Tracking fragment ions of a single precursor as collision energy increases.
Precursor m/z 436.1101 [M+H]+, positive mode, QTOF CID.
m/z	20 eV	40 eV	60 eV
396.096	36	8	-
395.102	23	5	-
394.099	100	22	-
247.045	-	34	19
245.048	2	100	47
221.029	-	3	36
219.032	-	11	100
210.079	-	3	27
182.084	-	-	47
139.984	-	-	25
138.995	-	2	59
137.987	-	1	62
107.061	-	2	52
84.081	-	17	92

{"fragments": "394.099 C18H21ClN3O3S+, 245.048 C13H10ClN2O+, 138.995 C7H4ClO+, 84.081 C5H10N+", "formula": "C20H22ClN3O4S", "smiles": "CC(=O)Nc1ccc(NC(=O)c2cc(S(=O)(=O)N3CCCCC3)ccc2Cl)cc1"}
